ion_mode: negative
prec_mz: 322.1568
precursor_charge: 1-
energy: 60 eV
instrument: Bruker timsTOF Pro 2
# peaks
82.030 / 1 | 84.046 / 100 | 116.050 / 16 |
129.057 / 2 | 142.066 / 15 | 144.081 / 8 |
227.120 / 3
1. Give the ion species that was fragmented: [M-H]-
2. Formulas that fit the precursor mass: C19H21N3O2 (+2.2 ppm), C13H23F2N3O4 (-4.9 ppm), C14H19F2N7 (-9.0 ppm), C17H20F3N3 (+9.7 ppm), C16H22F5N (-9.8 ppm); 28 CHNOPSFCl formulas within 10 ppm
3. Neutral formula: C19H21N3O2
4. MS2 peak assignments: 142.066 C10H8N-, 116.050 C8H6N-, 84.046 C4H6NO-
5. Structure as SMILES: O=C1CCCN1CCC1CN(C(=O)c2ccc[nH]2)c2ccccc21
